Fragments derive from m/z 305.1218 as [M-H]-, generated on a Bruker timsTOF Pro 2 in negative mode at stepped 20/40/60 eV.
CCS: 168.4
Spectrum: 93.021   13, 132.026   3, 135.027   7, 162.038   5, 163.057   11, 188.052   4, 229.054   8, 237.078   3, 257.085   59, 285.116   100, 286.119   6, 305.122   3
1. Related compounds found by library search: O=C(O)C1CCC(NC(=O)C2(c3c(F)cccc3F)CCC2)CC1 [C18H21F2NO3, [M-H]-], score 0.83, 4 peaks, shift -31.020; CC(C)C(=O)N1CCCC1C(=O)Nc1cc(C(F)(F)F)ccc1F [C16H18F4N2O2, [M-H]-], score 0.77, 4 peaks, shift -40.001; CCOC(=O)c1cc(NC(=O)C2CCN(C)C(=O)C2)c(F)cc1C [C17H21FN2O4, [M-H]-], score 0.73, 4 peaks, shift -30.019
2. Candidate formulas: C17H22O3S (+0.4 ppm), C15H16F2N4O (-0.5 ppm), C9H18F4N4O3 (-7.9 ppm); 36 CHNOPSFCl formulas within 10 ppm
3. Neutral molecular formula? C15H16F2N4O
4. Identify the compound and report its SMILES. CCn1nncc1C(=O)NC1(c2ccc(F)cc2F)CCC1
